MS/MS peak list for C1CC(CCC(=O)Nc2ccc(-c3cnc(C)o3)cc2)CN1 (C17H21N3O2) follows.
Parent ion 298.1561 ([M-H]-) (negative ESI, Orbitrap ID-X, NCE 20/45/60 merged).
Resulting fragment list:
129.045   4
130.053   13
157.040   68
173.071   13
255.137   18
298.156   100
